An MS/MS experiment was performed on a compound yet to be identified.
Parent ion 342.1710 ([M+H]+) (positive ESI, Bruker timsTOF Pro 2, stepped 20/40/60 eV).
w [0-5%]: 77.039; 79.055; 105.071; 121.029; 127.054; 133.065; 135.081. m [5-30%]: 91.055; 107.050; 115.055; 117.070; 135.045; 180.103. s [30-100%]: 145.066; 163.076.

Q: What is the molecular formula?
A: C20H23NO4
Q: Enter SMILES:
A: OCC1(NCc2cccc3c2OCCCO3)CCOc2ccccc21
